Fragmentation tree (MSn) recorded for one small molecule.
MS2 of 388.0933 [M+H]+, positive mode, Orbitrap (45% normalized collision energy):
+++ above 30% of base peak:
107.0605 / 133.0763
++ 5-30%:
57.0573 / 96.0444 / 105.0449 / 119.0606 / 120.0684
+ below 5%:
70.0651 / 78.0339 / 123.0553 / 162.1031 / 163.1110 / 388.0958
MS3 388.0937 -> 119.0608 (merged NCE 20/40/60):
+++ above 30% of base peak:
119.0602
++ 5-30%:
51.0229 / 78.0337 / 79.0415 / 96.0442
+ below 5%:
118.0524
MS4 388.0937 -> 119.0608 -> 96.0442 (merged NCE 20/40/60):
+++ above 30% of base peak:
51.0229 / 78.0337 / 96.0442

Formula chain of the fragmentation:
C16H17F3N3O3S+ -(C9H10F3NO3S)-> C7H7N2+
{"formula": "C16H16F3N3O3S", "smiles": "CN(C1CN(c2ccccn2)C1)S(=O)(=O)c1ccccc1OC(F)(F)F"}
